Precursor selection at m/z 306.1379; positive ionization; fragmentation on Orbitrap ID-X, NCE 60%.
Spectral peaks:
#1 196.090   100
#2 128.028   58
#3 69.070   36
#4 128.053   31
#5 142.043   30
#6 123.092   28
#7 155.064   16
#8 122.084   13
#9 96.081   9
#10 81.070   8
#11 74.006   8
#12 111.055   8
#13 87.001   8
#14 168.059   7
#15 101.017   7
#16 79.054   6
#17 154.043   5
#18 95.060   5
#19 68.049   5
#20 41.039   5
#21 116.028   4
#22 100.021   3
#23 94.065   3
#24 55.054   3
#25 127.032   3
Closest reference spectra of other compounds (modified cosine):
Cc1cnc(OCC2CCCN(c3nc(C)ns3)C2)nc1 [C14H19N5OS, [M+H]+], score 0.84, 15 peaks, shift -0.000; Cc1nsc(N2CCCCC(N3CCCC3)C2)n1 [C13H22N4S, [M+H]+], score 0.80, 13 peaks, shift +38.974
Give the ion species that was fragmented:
[M+H]+
Exact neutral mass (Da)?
305.1310
Formula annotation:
C14H19N5OS
Connectivity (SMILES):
Cc1ccc(OCC2CCN(c3nc(C)ns3)CC2)nn1
